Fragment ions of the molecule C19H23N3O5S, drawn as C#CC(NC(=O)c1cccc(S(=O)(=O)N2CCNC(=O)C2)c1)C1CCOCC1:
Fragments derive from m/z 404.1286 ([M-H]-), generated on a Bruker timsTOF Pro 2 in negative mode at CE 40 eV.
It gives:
Mass | Abund %
---: | ---:
242.118 | 100
306.081 | 98
280.065 | 69
141.001 | 48
120.045 | 43
131.050 | 37
186.093 | 37
163.018 | 33
CCS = 191.5
